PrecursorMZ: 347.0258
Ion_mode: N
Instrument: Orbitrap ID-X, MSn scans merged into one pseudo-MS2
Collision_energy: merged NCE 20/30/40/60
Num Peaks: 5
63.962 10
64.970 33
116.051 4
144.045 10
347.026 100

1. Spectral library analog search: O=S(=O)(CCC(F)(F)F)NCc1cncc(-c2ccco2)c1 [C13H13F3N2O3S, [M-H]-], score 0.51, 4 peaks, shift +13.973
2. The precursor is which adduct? [M-H]-
3. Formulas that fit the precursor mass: C16H13ClN2O3S (-1.3 ppm), C16H10ClF5O (-2.8 ppm), C9H16Cl2FN4O3P (+2.8 ppm), C12H14FN2O5PS (-4.1 ppm), C15H10F2N4S2 (+4.5 ppm); 68 CHNOPSFCl formulas within 5 ppm
4. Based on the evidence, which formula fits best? C16H13ClN2O3S
5. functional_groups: sulfonamide, benzene ring, pyridine, furan, aryl chloride
6. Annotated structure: O=S(=O)(NCc1cncc(-c2ccco2)c1)c1ccccc1Cl
